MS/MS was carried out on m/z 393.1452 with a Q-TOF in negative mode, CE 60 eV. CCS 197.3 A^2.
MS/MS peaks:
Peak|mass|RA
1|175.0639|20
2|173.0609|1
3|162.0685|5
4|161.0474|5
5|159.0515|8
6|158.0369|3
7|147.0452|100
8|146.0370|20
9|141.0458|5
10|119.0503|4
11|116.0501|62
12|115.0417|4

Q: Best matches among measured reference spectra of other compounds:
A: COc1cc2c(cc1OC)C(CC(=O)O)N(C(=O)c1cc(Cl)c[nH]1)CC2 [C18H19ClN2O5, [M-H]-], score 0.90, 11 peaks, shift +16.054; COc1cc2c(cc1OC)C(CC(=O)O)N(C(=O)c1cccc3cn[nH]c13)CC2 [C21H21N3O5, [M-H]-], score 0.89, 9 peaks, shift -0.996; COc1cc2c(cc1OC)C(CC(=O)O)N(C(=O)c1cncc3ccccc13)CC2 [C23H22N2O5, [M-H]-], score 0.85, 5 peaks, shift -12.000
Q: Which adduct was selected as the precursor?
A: [M-H]-
Q: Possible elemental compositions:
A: C22H22N2O5 (-1.0 ppm), C20H27O6P (-5.2 ppm), C13H29F2N2O5PS (+5.6 ppm), C21H27ClO5 (-5.6 ppm), C12H21ClF2N10O (-8.0 ppm); 135 CHNOPSFCl formulas within 10 ppm
Q: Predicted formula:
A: C22H22N2O5
Q: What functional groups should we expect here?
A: carboxylic acid; amide; methoxy; benzene ring; indole
Q: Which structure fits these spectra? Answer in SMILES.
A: COc1cc2c(cc1OC)C(CC(=O)O)N(C(=O)c1cc3ccccc3[nH]1)CC2
Q: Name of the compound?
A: 2-[2-(1H-indole-2-carbonyl)-6,7-dimethoxy-1,2,3,4-tetrahydroisoquinolin-1-yl]acetic acid
